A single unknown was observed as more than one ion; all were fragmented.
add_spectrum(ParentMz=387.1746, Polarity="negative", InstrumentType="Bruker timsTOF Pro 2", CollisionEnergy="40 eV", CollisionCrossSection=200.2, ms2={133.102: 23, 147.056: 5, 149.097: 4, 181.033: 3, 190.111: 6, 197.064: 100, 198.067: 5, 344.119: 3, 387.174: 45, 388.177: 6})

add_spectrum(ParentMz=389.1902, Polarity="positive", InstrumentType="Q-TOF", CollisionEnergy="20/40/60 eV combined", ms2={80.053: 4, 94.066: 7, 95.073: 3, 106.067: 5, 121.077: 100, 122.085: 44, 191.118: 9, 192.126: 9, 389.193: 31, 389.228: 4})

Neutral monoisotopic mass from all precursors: 388.1819 from 387.1746 as [M-H]-; 388.1829 from 389.1902 as [M+H]+.
Deduce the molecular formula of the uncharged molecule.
C21H28N2O3S
Fragment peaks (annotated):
from the [M+H]+ precursor, 192.126 C11H16N2O+; 191.118 C11H15N2O+; 122.085 C7H10N2+; 121.077 C7H9N2+; 106.067 C7H8N+
Annotated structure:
CCCC(=O)Nc1cccc(NS(=O)(=O)c2ccc(CC(C)C)cc2)c1C
Best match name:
N-{2-methyl-3-[4-(2-methylpropyl)benzenesulfonamido]phenyl}butanamide
